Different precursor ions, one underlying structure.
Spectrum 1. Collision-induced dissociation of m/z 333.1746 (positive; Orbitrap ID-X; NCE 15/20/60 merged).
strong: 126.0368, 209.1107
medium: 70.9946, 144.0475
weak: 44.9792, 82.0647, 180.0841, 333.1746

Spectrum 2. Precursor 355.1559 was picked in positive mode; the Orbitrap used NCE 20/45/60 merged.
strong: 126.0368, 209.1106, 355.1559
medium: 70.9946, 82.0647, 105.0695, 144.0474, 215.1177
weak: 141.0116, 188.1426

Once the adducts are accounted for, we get 332.1673 from 333.1746 as [M+H]+, 332.1667 from 355.1559 as [M+Na]+.
1. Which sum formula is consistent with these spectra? C17H24N4OS
2. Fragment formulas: from the [M+Na]+ precursor, 209.1106 C11H17N2S+; 126.0368 C6H8NS+; 82.0647 C5H8N+
3. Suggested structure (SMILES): CCc1nc(CN2CCCCC2c2nnc(C3CCC3)o2)cs1
